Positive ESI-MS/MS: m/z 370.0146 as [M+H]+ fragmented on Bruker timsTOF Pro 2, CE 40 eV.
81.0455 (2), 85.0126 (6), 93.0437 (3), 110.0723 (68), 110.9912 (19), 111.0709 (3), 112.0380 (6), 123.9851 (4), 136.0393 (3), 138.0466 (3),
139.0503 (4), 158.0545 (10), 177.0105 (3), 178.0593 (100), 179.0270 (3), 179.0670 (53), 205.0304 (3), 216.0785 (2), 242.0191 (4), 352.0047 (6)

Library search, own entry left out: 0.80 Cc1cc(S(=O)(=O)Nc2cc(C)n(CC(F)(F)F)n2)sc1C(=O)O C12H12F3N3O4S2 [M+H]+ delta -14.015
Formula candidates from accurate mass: C13H8FN3O7S (+1.7 ppm), C11H10F3N3O4S2 (+2.3 ppm), C16H13ClFNO2S2 (+3.5 ppm), C9HF6N7O3 (+7.6 ppm); 158 CHNOPSFCl formulas within 10 ppm
Which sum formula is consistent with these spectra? C11H10F3N3O4S2
Precursor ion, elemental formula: C11H11F3N3O4S2+
Q: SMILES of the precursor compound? FC(F)(F)Cn1nc(NS(=O)(=O)c2cc(C(=O)O)cs2)cc1C
